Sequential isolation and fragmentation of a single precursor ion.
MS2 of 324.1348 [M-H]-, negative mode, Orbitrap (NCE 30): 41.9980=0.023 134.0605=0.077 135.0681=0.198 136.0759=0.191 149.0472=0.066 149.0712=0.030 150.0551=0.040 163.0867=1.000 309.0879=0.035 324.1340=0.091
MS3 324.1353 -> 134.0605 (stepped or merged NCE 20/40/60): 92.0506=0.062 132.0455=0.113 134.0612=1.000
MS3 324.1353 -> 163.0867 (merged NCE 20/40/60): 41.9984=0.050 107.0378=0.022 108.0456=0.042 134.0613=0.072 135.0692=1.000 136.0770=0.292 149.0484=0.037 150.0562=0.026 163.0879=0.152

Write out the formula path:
C18H18N3O3- -(C10H10N2O2)-> C8H8NO-
C18H18N3O3- -(C9H7NO2)-> C9H11N2O-
What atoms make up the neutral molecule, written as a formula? C18H19N3O3. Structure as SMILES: n1c2c(cc(=O)n1CC(=O)Nc1ccc(C(C)=O)cc1)CCCC2.
